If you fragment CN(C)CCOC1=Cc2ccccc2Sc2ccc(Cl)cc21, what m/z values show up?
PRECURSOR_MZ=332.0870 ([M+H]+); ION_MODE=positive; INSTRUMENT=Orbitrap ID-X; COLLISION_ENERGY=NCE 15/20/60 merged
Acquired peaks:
strong (>30%): 72.0805 [C4H10N+]
medium (5-30%): 44.0494 [C2H6N+] 70.0649 [C4H8N+]
weak (<5%): 42.0338 [C2H4N+] 57.0571 [C3H7N+] 332.0871 [C18H19ClNOS+]
